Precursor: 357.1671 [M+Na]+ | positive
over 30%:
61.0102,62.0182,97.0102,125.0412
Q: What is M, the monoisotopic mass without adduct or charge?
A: 334.1780
Q: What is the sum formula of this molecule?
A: C19H26O5
Q: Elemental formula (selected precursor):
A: C19H26NaO5+
Q: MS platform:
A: Orbitrap ID-X
Q: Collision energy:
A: NCE 60
